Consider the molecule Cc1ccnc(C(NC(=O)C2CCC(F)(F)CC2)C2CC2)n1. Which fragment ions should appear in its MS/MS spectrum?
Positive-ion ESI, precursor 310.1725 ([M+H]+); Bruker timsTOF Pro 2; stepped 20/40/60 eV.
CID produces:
strong (>30%): 147.0922 [C9H11N2+] 132.0685 [C8H8N2+]
medium (5-30%): 310.1727 [C16H22F2N3O+] 145.0763 [C9H9N2+] 131.0606 [C8H7N2+] 99.0607 [C6H8F+] 164.1188 [C9H14N3+]
weak (<5%): 79.0541 [C6H7+] 122.0716 [C6H8N3+] 290.1664 [C16H21FN3O+] 77.0385 [C6H5+] 119.0672 [C6H9F2+]
CCS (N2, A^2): 174.5
